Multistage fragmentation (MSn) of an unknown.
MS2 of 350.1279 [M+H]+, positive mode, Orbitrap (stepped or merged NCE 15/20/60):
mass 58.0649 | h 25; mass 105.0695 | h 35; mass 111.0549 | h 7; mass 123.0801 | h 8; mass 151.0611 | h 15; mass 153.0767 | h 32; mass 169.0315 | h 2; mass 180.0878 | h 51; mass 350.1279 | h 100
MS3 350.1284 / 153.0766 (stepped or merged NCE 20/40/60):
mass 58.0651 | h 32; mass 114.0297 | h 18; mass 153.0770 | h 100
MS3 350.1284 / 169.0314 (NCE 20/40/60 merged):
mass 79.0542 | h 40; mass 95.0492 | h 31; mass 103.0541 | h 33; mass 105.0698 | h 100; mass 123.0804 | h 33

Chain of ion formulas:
C15H20N5O3S+, minus C9H11NO2S gives C6H9N4O+
C15H20N5O3S+, minus C7H11N5O gives C8H9O2S+
Q: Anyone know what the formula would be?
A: C15H19N5O3S
Q: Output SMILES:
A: Cc1ccc(S(=O)(=O)NCc2nnc3n2CCN(C)C3=O)c(C)c1
